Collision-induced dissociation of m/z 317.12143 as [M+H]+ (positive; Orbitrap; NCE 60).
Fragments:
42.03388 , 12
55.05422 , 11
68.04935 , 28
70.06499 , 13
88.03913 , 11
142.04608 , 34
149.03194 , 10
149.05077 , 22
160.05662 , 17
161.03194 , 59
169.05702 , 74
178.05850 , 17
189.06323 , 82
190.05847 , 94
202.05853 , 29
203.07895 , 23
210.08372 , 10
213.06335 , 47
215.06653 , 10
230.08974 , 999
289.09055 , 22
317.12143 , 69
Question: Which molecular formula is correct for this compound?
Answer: C13H15F3N4O2
Question: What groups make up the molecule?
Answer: aniline nitrogen, carbamate, pyrrolidine, pyrimidine, trifluoromethyl
Question: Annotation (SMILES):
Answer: Cc1nc(N2CCC(N3CCOC3=O)C2)cc(C(F)(F)F)n1
